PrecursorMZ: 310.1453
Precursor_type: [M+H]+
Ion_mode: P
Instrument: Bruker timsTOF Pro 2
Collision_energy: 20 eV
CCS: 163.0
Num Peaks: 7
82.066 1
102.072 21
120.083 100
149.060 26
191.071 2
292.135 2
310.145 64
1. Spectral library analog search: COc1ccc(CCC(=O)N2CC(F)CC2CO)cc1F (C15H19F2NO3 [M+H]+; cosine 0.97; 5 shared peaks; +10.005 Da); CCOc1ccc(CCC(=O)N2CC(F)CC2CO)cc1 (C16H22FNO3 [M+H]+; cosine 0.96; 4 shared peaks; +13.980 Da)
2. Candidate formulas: C16H20FNO4 (+1.3 ppm), C13H25Cl2N3O (+1.8 ppm), C10H21FN5O3P (+4.6 ppm), C16H21ClFN3 (-9.0 ppm), C13H24FNO4S (-9.7 ppm); 31 CHNOPSFCl formulas within 10 ppm
3. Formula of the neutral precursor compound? C16H20FNO4
4. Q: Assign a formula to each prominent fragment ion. 120.083 C5H11FNO+, 102.072 C5H9FN+
5. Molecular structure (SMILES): FC1CC(CO)N(C(=O)CCc2ccc3c(c2)OCCO3)C1
